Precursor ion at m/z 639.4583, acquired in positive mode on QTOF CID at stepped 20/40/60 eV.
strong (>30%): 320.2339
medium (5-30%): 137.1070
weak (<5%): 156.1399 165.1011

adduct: [2M+H]+
formula: C18H29N3O2
smiles: CCn1nc(C)c(CC(=O)N2CCC(C3CCOCC3)C2)c1C
